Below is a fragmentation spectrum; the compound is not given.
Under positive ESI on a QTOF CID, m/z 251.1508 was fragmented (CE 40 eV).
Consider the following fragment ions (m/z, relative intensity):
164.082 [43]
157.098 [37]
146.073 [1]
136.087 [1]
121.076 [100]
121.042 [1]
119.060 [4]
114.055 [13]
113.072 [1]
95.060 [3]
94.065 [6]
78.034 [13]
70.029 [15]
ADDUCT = [M+H]+
FORMULA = C12H18N4O2
SMILES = O=C(NCCNc1ccccn1)N1CCOCC1
NAME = N-{2-[(pyridin-2-yl)amino]ethyl}morpholine-4-carboxamide
